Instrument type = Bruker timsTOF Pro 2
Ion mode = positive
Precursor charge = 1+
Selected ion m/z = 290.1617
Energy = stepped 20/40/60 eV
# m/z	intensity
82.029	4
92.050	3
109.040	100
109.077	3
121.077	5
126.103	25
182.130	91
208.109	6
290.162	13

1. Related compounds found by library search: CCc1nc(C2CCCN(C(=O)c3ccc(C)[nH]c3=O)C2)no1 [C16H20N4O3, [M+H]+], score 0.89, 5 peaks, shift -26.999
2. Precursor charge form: [M+H]+
3. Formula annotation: C14H19N5O2
4. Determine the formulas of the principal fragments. 208.109 C10H14N3O2+, 182.130 C9H16N3O+, 126.103 C6H12N3+, 121.077 C7H9N2+, 109.040 C5H5N2O+
5. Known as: 3-(5-ethyl-1,2,4-oxadiazol-3-yl)-1-(5-methyl-1H-pyrazole-4-carbonyl)piperidine
6. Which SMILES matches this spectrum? CCc1nc(C2CCCN(C(=O)c3cn[nH]c3C)C2)no1
